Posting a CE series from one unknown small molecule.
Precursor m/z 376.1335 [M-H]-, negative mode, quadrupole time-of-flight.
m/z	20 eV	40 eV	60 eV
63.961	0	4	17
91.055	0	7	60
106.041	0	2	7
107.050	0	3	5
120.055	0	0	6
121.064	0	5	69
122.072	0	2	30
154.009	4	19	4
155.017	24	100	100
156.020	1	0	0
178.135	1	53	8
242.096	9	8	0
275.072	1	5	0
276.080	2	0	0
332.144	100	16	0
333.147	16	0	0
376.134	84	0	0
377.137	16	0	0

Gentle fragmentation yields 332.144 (C17H22N3O2S-) as the main ion, while stronger fragmentation makes 155.017 (C7H7O2S-) the main ion.
FRAGMENTS: 332.144 C17H22N3O2S-; 178.135 C10H16N3-; 155.017 C7H7O2S-; 154.009 C5H4N3OS-; 122.072 C6H8N3-; 121.064 C8H9O-; 91.055 C7H7-; 63.961 O2S-
FORMULA: C18H23N3O4S
NAME: 5-{[5-cyclopropyl-1-(2-methylpropyl)-1H-pyrazol-4-yl]sulfamoyl}-2-methylbenzoic acid
SMILES: c1(S(=O)(=O)Nc2cnn(CC(C)C)c2C2CC2)ccc(C)c(C(=O)O)c1
